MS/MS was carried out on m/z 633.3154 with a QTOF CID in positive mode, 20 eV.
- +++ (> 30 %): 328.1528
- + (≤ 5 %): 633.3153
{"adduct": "[2M+Na]+", "neutral_mass": "305.1627", "formula": "C17H23NO4", "fragments": "328.1528 C17H23NNaO4+"}
